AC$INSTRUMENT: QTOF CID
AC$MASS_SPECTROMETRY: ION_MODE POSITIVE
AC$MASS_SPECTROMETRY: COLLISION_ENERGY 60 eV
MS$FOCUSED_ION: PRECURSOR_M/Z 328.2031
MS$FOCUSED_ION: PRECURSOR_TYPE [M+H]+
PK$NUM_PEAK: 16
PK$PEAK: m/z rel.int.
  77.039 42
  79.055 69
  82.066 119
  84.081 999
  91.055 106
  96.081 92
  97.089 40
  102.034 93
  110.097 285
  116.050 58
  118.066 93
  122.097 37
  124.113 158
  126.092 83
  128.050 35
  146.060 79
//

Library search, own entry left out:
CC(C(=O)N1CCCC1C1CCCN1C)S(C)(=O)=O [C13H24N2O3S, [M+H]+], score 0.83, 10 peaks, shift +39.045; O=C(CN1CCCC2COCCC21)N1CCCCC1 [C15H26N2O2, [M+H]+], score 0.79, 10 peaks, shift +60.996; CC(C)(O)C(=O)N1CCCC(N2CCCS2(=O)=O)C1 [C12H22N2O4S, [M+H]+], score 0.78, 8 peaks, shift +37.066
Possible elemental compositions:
C19H25N3O2 (+3.5 ppm), C16H29ClF3N (+5.4 ppm), C24H25N (-8.8 ppm); 26 CHNOPSFCl formulas within 10 ppm
Chemical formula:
C19H25N3O2
Name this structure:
3-[(1-{1'-methyl-[2,2'-bipyrrolidin]-1-yl}-1-oxopropan-2-yl)oxy]benzonitrile
SMILES:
CC(Oc1cccc(C#N)c1)C(=O)N1CCCC1C1CCCN1C
